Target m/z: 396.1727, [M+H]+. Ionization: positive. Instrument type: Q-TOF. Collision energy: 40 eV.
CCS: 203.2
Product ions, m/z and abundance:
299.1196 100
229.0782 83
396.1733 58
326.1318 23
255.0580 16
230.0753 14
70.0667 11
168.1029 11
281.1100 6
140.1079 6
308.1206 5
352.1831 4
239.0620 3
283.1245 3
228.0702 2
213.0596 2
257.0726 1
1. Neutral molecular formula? C22H22FN3O3
2. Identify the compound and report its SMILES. CC(C)C(=O)N1CCCC1C(=O)Nc1ccc2nc(-c3ccc(F)cc3)oc2c1
